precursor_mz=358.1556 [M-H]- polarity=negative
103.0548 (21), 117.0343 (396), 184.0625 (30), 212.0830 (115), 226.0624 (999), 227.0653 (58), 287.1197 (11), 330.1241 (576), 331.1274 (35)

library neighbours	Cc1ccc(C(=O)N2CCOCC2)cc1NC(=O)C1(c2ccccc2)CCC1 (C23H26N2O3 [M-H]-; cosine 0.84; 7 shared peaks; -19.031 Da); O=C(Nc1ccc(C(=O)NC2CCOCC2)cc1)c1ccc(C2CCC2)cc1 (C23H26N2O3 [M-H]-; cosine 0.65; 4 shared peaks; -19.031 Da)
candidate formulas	C22H21N3O2 (-1.4 ppm), C16H27Cl2N5 (-4.1 ppm), C12H30N3O5PS (-4.2 ppm), C17H27FNO4P (-9.2 ppm); 63 CHNOPSFCl formulas within 10 ppm
formula	C22H21N3O2
fragments	330.1241 C20H16N3O2-; 226.0624 C12H8N3O2-; 212.0830 C12H10N3O-; 117.0343 C8H5O-
smiles	Cc1cc(=O)[nH]c(-c2ccc(NC(=O)C3(c4ccccc4)CCC3)cc2)n1
instrument	Bruker timsTOF Pro 2
collision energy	40 eV
ccs	198.5
